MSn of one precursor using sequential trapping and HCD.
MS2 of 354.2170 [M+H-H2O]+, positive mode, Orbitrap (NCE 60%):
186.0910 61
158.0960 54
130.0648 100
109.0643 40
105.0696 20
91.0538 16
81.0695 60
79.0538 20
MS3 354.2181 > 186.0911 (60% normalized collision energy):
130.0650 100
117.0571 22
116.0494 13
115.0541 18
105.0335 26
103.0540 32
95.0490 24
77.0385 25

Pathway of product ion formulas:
C21H28N3O2+ -(C9H16N2O)-> C12H12NO+
{"formula": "C21H29N3O3", "smiles": "O1C2(CNC(C)=O)CC(C(=O)NCCc3ccccc3)(C2)C12CCNCC2"}
